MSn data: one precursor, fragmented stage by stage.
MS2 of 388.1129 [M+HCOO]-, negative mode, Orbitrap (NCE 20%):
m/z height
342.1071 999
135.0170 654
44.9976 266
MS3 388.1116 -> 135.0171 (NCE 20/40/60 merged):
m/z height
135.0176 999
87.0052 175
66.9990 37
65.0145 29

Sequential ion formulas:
C16H17F3N3O5- -(C12H15NO5)-> C4H2F3N2-
1. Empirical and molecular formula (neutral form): C15H16F3N3O3
2. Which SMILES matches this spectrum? COc1cc(OC)cc(C(=O)NCCn2ccc(C(F)(F)F)n2)c1
